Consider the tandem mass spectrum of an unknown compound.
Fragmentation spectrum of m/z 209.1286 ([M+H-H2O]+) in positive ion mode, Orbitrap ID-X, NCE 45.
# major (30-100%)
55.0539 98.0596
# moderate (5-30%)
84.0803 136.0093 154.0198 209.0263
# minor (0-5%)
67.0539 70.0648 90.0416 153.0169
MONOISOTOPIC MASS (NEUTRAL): 226.1317
Formula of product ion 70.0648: C4H8N+
Assigned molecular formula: C11H18N2O3
Which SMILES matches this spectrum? O=C(O)C1CCCN(C(=O)N2CCCC2)C1
